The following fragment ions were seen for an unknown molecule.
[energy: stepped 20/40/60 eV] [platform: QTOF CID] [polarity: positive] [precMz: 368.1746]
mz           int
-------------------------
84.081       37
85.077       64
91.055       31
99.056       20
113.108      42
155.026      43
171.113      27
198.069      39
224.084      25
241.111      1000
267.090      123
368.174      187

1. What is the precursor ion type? [M+H]+
2. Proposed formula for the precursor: C18H27ClN3O3+
3. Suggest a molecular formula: C18H26ClN3O3
4. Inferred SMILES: CC1(CNC(=O)N2CCN(CCOc3ccccc3Cl)CC2)COC1
